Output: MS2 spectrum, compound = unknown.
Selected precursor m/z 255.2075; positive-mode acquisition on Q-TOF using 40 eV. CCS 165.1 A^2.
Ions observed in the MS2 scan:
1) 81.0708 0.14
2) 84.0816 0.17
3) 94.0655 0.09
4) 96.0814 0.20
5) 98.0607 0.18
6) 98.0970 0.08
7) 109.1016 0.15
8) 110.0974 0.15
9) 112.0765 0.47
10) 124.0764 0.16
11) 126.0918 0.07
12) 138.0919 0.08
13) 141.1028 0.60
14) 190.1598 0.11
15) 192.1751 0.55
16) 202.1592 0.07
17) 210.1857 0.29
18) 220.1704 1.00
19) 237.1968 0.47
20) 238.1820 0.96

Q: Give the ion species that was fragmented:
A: [M+H]+
Q: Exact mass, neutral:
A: 254.1994
Q: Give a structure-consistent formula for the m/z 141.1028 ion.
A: C7H13N2O+
Q: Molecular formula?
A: C14H26N2O2
Q: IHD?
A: 3
Q: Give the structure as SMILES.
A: NC(=O)C1CCN(CC(O)CC2CCCC2)CC1
